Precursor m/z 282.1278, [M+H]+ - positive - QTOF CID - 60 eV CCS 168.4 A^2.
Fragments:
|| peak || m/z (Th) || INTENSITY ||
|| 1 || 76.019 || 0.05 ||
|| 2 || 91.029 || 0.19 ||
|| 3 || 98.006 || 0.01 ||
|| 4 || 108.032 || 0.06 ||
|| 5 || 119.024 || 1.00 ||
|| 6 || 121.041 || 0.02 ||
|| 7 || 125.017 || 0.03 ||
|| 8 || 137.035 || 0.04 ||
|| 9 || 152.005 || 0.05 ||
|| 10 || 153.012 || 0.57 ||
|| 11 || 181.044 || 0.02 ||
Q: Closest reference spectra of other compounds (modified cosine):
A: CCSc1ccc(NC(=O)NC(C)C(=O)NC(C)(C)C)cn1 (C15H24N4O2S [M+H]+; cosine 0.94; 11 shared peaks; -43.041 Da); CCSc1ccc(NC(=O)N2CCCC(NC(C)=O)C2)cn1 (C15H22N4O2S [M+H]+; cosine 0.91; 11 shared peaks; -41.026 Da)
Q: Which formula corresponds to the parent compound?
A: C13H19N3O2S
Q: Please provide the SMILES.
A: CCSc1ccc(NC(=O)N2CCCC(O)C2)cn1
